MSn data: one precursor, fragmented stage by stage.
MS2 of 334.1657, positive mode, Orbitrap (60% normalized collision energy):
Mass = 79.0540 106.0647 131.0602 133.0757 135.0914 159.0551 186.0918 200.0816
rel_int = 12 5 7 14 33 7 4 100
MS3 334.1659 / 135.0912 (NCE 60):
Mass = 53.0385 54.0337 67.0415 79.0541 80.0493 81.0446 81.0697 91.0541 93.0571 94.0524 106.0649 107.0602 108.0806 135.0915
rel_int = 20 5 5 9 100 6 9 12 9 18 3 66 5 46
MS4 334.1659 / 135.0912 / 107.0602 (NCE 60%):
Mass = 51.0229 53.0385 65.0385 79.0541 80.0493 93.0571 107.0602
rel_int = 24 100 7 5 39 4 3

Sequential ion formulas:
C19H20N5O+, minus C11H9N3O gives C8H11N2+, minus C2H4 gives C6H7N2+
1. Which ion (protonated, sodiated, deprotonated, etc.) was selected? [M+H]+
2. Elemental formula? C19H19N5O
3. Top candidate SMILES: Cc1cc(NC(=O)c2ncnc3c2CCCC3)n(-c2ccccc2)n1
